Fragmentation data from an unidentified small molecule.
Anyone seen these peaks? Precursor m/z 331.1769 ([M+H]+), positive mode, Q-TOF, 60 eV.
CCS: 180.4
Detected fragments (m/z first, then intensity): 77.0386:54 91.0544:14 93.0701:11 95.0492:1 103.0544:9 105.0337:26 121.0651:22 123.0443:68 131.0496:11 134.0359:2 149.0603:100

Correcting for [M+H]+, the parent compound comes out at 331.1769 - 1.0073 = 330.1696 Da.
39 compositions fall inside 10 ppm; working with C17H22N4O3 (+1.3 ppm; RDBE 9).
Assigned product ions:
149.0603 C9H9O2+, loss of C8H14N4O
131.0496 C9H7O+, loss of C8H16N4O2
123.0443 C7H7O2+, loss of C10H16N4O
121.0651 C8H9O+, loss of C9H14N4O2
105.0337 C7H5O+, loss of C10H18N4O2
91.0544 C7H7+, loss of C10H16N4O3; benzyl/tropylium
77.0386 C6H5+, loss of C11H18N4O3; phenyl
Fragment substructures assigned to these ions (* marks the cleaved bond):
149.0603 *Cc1ccc2c(c1)OCCO2
Note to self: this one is COC1CN(Cc2ccc3c(c2)OCCO3)CC1c1cn(C)nn1, C17H22N4O3.
